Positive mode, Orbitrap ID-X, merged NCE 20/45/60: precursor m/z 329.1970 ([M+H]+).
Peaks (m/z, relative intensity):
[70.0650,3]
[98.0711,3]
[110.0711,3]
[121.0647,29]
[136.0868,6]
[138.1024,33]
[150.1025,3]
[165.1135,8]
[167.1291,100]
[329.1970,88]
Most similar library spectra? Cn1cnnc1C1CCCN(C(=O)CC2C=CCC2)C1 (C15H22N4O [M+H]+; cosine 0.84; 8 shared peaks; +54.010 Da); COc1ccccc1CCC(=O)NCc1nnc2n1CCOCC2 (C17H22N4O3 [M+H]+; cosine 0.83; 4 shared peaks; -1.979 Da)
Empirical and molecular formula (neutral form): C18H24N4O2
Moieties: amide; methoxy; benzene ring; piperidine
Compound: 3-(4-METHOXYPHENYL)-1-[3-(5-METHYL-4H-1,2,4-TRIAZOL-3-YL)PIPERIDIN-1-YL]PROPAN-1-ONE
Give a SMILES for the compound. COc1ccc(CCC(=O)N2CCCC(c3n[nH]c(C)n3)C2)cc1
